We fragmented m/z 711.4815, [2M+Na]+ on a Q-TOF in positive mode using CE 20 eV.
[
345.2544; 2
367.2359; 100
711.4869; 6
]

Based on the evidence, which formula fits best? C21H32N2O2
What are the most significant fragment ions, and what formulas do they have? 367.2359 C21H32N2NaO2+
